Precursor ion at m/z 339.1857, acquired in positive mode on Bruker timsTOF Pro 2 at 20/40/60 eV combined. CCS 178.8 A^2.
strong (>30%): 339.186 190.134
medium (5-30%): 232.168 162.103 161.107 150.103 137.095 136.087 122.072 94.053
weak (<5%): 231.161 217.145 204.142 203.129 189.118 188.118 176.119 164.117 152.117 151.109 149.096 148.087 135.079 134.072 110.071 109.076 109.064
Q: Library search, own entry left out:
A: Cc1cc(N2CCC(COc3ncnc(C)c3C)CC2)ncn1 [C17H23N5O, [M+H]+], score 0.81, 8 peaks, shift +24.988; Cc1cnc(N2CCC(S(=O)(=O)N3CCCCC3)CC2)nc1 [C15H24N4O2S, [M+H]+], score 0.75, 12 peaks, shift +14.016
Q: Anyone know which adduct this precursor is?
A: [M+H]+
Q: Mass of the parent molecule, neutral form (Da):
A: 338.1776
Q: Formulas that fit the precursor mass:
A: C17H32Cl2O2 (+1.4 ppm), C11H21F3N8O (-1.8 ppm), C16H26N4O2S (+2.3 ppm), C13H22N8O3 (-9.1 ppm), C14H25F3N4S (+9.5 ppm); 36 CHNOPSFCl formulas within 10 ppm
Q: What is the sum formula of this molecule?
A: C16H26N4O2S
Q: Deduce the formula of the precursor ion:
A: C16H27N4O2S+
Q: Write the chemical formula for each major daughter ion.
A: 190.134 C11H16N3+; 162.103 C9H12N3+; 136.087 C7H10N3+; 122.072 C6H8N3+; 94.053 C5H6N2+
Q: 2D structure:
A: Cc1cc(N2CCCC(N(C3CCC3)S(C)(=O)=O)CC2)ncn1
